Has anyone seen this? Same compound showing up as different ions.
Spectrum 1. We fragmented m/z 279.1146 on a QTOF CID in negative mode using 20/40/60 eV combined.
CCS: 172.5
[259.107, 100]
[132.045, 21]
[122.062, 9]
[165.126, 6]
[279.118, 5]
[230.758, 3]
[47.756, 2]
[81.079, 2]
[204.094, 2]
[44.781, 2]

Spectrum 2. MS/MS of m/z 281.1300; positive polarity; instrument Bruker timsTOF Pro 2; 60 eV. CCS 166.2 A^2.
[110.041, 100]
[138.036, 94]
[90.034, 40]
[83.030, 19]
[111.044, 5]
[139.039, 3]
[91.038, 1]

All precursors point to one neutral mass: 280.1219 from 279.1146 as [M-H]-, 280.1227 from 281.1300 as [M+H]+.
1. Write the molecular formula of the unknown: C14H17FN2O3
2. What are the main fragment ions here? from the [M+H]+ precursor, 138.036 C7H5FNO+, 110.041 C6H5FN+, 90.034 C6H4N+
3. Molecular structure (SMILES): CC(=O)Nc1ccc(C(=O)N2CCCC2CO)cc1F
